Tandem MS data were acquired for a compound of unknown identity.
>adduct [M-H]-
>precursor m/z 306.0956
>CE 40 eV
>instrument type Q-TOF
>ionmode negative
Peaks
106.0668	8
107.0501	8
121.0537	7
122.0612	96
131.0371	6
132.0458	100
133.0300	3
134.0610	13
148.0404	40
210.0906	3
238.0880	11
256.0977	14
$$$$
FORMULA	C16H15F2NO3
RDBE	9
SMILES	Cc1cccc(OC(F)F)c1NC(=O)C1CC1c1ccco1
